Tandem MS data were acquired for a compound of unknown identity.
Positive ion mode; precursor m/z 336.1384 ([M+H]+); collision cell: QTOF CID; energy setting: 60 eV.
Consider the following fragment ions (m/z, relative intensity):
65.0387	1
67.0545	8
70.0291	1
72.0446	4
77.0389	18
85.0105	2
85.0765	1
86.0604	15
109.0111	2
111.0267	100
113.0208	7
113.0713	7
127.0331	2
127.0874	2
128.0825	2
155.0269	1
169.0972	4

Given [M+H]+, one obtains M = 336.1384 - 1.0073 = 335.1311 Da.
10 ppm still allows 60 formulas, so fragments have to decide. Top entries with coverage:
C9H21N9OS2 +0.2 ppm, 100%
C11H16F3N7O2 -1.9 ppm, 100%
C16H21N3O3S +2.3 ppm, 100%
Spectrum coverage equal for C16H21N3O3S and C9H21N9OS2. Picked C16H21N3O3S, +2.3 ppm, RDBE 8.
Working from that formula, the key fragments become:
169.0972 C8H13N2O2+, loss of C8H9NOS
113.0713 C5H9N2O+, loss of C11H13NO2S
111.0267 C6H7S+, loss of C10H15N3O3
86.0604 C4H8NO+, loss of C12H14N2O2S
72.0446 C3H6NO+, loss of C13H16N2O2S
We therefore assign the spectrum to CC(C)c1nnc(C2CN(C(=O)C(C)c3ccsc3)CCO2)o1, a compound of formula C16H21N3O3S.
